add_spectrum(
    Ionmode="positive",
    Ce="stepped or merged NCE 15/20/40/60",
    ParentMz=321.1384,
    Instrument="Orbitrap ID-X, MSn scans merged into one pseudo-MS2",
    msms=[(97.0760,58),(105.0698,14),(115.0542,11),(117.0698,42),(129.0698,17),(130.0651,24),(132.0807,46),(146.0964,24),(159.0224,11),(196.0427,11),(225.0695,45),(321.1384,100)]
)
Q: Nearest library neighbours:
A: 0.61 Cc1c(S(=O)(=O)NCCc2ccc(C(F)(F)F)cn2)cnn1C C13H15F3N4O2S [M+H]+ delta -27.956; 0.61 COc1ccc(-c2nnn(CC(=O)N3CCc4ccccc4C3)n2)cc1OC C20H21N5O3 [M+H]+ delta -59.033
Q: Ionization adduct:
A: [M+H]+
Q: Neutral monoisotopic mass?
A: 320.1307
Q: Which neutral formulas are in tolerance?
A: C15H17F5N2 (-0.2 ppm), C15H26ClO3P (+1.0 ppm), C15H20N4O2S (+1.3 ppm), C10H23F3N4S2 (-1.6 ppm), C10H15F3N8O (-3.0 ppm); 22 CHNOPSFCl formulas within 5 ppm
Q: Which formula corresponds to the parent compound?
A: C15H20N4O2S
Q: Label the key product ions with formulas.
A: 225.0695 C10H13N2O2S+; 146.0964 C10H12N+; 132.0807 C9H10N+; 130.0651 C9H8N+; 129.0698 C10H9+; 117.0698 C9H9+; 105.0698 C8H9+; 97.0760 C5H9N2+
Q: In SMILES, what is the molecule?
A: Cc1nn(C)cc1S(=O)(=O)NCC1Cc2ccccc2CN1
